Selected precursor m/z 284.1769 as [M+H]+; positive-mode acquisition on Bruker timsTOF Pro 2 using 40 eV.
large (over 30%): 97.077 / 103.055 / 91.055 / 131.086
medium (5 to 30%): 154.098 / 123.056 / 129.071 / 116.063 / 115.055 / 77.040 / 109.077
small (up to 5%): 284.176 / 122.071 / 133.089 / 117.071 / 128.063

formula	C17H21N3O
rdbe	9
groups	amide; benzene ring; pyrazole
smiles	Cc1cnn(C)c1C(=O)N(C)CC1(c2ccccc2)CC1
